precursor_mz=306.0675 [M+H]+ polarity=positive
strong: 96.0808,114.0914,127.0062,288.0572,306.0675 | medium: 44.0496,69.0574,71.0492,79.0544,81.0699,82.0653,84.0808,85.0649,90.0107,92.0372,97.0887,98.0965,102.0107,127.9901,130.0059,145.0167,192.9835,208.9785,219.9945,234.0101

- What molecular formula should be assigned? C11H16ClN3O3S
- Which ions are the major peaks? 288.0572 C11H15ClN3O2S+, 127.0062 C5H4ClN2+, 114.0914 C6H12NO+, 98.0965 C6H12N+, 96.0808 C6H10N+
- Sum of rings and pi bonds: 5
- Candidate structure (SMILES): Nc1ncc(Cl)cc1S(=O)(=O)N1CCCC(O)CC1
- Instrument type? Orbitrap ID-X
- Which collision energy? merged NCE 20/30/60
